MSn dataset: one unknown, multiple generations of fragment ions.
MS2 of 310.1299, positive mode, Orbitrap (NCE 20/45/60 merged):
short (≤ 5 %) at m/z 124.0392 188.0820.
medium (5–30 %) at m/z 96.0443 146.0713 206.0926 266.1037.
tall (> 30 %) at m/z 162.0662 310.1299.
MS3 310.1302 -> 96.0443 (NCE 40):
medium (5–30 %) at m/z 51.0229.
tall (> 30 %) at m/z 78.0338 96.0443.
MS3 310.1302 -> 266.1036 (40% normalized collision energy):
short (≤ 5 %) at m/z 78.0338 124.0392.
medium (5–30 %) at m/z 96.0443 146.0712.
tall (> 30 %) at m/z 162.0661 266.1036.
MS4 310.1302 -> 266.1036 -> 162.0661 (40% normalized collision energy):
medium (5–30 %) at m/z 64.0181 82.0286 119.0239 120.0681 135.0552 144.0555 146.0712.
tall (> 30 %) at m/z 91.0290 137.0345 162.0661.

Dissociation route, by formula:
C16H16N5O2+ -(C2H4O)-> C14H12N5O+
{"adduct": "[M+H]+", "formula": "C16H15N5O2", "smiles": "c1ccc(-c2nc(-c3ccnc(N4CCOCC4)c3)no2)nc1", "name": "4-{4-[5-(PYRIDIN-2-YL)-1,2,4-OXADIAZOL-3-YL]PYRIDIN-2-YL}MORPHOLINE"}
